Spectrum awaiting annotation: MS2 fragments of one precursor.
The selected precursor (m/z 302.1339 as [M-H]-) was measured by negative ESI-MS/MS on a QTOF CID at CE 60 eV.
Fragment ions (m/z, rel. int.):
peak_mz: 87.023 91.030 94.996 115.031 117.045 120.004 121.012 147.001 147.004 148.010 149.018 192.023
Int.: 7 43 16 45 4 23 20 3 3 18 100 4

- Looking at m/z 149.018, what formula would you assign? C7H5N2S-
- Assign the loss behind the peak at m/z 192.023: C8H14
- Identify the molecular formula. C16H21N3OS
- Which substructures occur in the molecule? amide; thiophene; pyrazole
- Structure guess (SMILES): CC1CCC(NC(=O)c2ccc(-c3cc[nH]n3)s2)C(C)C1
